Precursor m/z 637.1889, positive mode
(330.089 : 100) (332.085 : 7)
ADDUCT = [2M+Na]+
FORMULA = C14H17N3O3S
INSTRUMENT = Bruker timsTOF Pro 2
COLLISION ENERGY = 20/40/60 eV combined
CCS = 229.5
